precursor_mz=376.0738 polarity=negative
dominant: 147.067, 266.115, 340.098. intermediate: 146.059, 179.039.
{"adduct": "[M+Cl]-", "candidate_formulas": "C13H25FNO2PS2 (-1.3 ppm), C17H15F4NO2 (+1.5 ppm), C15H15N7OS (-4.3 ppm); 37 CHNOPSFCl formulas within 5 ppm", "formula": "C15H15N7OS", "smiles": "Cc1cc(C)n2nc(SCC(=O)NN=Cc3cccnc3)nc2n1", "instrument": "Orbitrap ID-X", "collision_energy": "merged NCE 15/20/60"}
